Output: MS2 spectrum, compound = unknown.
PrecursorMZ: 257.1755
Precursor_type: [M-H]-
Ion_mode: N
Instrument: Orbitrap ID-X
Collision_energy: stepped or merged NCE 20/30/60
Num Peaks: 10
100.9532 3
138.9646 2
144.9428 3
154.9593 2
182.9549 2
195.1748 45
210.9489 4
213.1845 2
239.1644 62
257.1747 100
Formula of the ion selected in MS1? C14H25O4-. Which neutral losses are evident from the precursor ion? H2O (water) to 239.1644. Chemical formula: C14H26O4. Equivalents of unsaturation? 2. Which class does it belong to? Fatty Acyls / Fatty acids and conjugates. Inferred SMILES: O=C(O)CCCCCCCCCCCCC(=O)O. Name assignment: Tetradecanedioic acid. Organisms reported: Pinus radiata, Arabidopsis thaliana.
